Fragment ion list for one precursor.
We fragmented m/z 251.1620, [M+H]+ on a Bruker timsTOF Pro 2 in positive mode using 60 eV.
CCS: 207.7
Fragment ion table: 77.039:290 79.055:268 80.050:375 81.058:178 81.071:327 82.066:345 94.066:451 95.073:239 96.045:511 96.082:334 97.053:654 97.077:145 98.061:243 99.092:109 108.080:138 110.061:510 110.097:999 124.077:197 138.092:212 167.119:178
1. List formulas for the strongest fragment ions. 110.097 C7H12N+; 110.061 C6H8NO+; 97.053 C3H5N4+; 96.045 C5H6NO+; 94.066 C6H8N+
2. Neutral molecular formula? C11H18N6O
3. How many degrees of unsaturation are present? 6
4. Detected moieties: lactam, tertiary amine, piperidine
5. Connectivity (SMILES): CN1CC2C(CCCN2Cc2nnnn2C)C1=O
